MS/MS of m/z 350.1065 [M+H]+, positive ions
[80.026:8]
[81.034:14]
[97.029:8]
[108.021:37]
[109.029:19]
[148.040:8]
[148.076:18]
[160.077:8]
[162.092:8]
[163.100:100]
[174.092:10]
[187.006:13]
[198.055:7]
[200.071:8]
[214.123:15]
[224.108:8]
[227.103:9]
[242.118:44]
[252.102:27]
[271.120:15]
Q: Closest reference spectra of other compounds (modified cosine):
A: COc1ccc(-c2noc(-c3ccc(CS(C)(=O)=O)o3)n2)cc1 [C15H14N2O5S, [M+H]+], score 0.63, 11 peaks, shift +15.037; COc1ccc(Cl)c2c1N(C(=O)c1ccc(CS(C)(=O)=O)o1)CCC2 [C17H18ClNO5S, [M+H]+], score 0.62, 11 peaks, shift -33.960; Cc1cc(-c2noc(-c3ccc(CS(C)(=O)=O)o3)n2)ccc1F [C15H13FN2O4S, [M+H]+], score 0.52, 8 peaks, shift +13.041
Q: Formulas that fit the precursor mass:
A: C10H17ClFN9S (-2.3 ppm), C17H19NO5S (+2.4 ppm), C9H23N3O7S2 (+4.2 ppm); 86 CHNOPSFCl formulas within 10 ppm
Q: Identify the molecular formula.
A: C17H19NO5S
Q: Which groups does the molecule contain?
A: amide, sulfone, benzene ring, furan
Q: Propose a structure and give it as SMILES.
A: S(C)(=O)(=O)Cc1ccc(C(=O)Nc2cccc3c2OC(C)(C)C3)o1
Q: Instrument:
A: Bruker timsTOF Pro 2
Q: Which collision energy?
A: 40 eV
Q: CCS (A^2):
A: 183.1
